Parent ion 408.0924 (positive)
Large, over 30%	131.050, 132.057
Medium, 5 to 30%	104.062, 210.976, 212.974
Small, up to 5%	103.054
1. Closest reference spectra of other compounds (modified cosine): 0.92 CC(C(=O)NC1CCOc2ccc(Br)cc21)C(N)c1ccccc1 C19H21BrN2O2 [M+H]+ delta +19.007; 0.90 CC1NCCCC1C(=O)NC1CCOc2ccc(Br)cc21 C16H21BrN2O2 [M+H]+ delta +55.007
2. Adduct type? [M+H]+
3. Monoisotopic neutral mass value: 407.0845
4. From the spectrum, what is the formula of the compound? C18H22BrN3O3
5. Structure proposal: CC(C)(C)c1noc(CCC(=O)NC2CCOc3c(Br)cccc32)n1
6. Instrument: Bruker timsTOF Pro 2
7. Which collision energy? 60 eV
8. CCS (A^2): 197.3
